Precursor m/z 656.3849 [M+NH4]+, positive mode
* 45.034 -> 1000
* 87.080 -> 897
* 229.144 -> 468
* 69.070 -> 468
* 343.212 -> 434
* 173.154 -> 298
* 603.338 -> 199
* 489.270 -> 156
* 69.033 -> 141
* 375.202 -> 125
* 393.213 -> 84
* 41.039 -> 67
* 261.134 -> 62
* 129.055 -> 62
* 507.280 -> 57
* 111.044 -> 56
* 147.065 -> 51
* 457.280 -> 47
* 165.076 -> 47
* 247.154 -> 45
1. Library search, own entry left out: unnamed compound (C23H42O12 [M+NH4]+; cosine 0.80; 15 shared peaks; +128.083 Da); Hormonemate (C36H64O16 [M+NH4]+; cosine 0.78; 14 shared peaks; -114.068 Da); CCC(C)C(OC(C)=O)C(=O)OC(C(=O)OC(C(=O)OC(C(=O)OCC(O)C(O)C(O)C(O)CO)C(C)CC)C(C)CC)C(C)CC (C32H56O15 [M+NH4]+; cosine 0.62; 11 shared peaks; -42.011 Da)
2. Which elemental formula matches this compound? C30H54O14
3. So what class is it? Depsipeptides
4. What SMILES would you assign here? CCC(C)C(O)C(=O)OC(C(=O)OC(C(=O)OC(C(=O)OCC(O)C(O)C(O)C(O)CO)C(C)CC)C(C)CC)C(C)CC
5. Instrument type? Orbitrap ID-X, MSn scans merged into one pseudo-MS2
6. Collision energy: NCE 15/20/30/40/60 merged
